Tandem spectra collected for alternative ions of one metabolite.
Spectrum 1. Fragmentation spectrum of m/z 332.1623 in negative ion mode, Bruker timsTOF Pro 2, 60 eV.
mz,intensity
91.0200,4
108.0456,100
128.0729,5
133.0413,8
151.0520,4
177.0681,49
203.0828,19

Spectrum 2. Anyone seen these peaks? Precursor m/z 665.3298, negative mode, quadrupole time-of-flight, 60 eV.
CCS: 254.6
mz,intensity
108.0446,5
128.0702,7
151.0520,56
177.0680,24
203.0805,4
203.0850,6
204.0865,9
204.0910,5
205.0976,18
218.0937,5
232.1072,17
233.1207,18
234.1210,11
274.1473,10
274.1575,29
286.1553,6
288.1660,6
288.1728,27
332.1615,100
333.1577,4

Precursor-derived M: 333.1696 from 332.1623 as [M-H]-; 333.1685 from 665.3298 as [2M-H]-.
Formula	C17H23N3O4
Fragments	from the [M-H]- precursor, 203.0828 C11H11N2O2-, 177.0681 C9H9N2O2-, 133.0413 C7H5N2O-, 128.0729 C6H10NO2-, 108.0456 C6H6NO-
Smiles	Cc1ccc(C(=O)NC2CC(N(CC(=O)O)CC3CC3)C2)c(=O)[nH]1
